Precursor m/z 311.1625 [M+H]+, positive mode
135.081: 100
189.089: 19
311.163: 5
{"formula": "C16H18N6O", "precursor_ion": "C16H19N6O+", "fragments": "189.089 C8H9N6+, 135.081 C9H11O+", "smiles": "c1(C)cc(CNc2ncnc(-n3cccn3)c2N)ccc1OC", "name": "N4-[(4-methoxy-3-methylphenyl)methyl]-6-(1H-pyrazol-1-yl)pyrimidine-4,5-diamine", "instrument": "Bruker timsTOF Pro 2", "collision_energy": "20 eV", "ccs": "174.9"}
